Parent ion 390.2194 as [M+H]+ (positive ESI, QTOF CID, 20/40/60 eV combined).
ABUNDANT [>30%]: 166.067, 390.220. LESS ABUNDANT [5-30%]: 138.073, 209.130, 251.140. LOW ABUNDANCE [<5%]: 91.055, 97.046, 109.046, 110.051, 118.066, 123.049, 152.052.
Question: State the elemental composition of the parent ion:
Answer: C21H29FN3O3+
Question: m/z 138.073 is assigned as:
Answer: C8H9FN+
Question: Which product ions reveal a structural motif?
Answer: 109.046 = fluorobenzyl
Question: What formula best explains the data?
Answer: C21H28FN3O3
Question: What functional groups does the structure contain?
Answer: amide; aniline nitrogen; benzene ring; piperidine; pyrrolidine; aryl fluoride
Question: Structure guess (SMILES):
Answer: CC(=O)N1CC2(CCN(C(=O)c3ccc(N(C)C)c(F)c3)CC2)C2COCC21
